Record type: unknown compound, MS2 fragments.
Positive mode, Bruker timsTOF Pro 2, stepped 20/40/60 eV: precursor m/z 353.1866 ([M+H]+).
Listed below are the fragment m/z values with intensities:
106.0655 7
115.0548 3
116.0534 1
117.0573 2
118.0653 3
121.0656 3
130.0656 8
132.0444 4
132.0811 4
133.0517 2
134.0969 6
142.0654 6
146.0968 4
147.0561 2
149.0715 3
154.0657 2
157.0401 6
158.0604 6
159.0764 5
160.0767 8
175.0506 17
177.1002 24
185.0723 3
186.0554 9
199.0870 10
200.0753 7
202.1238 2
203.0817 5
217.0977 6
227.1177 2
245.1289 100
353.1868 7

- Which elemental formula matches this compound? C21H24N2O3
- Proposed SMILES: Cc1ccc(OCCCC(=O)N2CCCc3c(C(N)=O)cccc32)cc1
